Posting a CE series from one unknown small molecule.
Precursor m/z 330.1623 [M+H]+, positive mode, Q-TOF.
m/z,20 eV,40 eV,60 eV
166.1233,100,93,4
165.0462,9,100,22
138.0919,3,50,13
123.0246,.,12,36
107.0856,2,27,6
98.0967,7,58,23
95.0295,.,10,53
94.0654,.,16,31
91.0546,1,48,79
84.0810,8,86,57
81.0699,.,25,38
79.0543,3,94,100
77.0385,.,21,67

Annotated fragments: 165.0462 C8H6FN2O+, 138.0919 C8H12NO+, 107.0856 C8H11+, 98.0967 C6H12N+, 95.0295 C6H4F+, 94.0654 C6H8N+, 91.0546 C7H7+, 84.0810 C5H10N+
Neutral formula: C18H20FN3O2
Structure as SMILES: Fc1cccc(-c2nnc(CNC3C4CCOC4C34CCC4)o2)c1
